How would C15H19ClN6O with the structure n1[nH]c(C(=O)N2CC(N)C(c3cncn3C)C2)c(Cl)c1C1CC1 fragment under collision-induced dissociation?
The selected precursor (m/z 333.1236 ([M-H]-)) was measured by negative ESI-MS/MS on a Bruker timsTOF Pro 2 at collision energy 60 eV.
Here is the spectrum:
tall at m/z 141.023 [C6H6ClN2-].
medium at m/z 73.980 92.027 141.019.
